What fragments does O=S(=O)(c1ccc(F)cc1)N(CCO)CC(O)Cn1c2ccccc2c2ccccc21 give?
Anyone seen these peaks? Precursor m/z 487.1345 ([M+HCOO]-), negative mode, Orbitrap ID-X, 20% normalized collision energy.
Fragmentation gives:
mz:
44.9977, 158.9913, 166.0653, 200.0178, 218.0284, 441.1285
relative abundance:
0.103, 1.000, 0.037, 0.022, 0.149, 0.078
